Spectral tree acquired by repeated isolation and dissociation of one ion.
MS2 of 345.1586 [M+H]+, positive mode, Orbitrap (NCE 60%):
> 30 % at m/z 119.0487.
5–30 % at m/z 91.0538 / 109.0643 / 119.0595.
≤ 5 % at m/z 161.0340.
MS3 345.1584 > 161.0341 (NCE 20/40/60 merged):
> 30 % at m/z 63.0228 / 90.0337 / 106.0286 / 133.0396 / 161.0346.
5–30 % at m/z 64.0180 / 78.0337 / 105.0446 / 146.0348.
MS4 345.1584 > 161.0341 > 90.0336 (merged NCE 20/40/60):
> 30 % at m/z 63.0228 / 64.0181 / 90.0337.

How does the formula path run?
C22H21N2O2+ -(C14H16)-> C8H5N2O2+ -(C2HNO2)-> C6H4N+
1. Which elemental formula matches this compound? C22H20N2O2
2. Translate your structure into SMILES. Cc1ccc(C(=O)Nc2cccc(NC(=O)c3ccc(C)cc3)c2)cc1
